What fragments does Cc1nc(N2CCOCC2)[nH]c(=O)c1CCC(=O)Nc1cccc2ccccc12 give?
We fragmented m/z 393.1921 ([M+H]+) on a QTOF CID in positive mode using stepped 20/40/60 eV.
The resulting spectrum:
productMz 96.0456 | abundance 4; productMz 164.0827 | abundance 3; productMz 178.0983 | abundance 3; productMz 208.1095 | abundance 100; productMz 222.1250 | abundance 5; productMz 250.1204 | abundance 97; productMz 393.1933 | abundance 7
